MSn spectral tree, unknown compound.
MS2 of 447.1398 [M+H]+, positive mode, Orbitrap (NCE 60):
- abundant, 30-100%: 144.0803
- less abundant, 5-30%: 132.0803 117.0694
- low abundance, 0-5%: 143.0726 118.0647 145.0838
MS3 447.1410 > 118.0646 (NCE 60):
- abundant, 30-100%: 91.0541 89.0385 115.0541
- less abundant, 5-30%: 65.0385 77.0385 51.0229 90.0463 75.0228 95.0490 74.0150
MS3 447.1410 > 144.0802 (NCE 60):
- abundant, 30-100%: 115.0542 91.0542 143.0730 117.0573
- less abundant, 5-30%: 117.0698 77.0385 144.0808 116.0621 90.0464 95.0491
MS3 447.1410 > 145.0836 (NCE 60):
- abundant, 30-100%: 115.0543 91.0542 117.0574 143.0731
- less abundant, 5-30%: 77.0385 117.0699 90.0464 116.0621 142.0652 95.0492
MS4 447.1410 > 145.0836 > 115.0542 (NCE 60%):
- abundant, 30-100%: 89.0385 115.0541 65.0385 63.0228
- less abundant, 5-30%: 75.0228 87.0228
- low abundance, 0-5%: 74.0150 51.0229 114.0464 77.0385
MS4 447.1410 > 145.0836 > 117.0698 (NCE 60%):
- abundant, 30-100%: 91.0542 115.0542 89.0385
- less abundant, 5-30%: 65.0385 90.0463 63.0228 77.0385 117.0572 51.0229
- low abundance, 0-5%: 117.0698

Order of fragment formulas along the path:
C22H27N2O4S2+ -(C14H19NO4S2)-> C8H8N+
C22H27N2O4S2+ -(C12H17NO4S2)-> C10H10N+
Q: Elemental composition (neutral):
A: C22H26N2O4S2
Q: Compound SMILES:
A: CCc1ccc(S(=O)(=O)C2CS(=O)(=O)CC2NCCc2c[nH]c3ccccc23)cc1
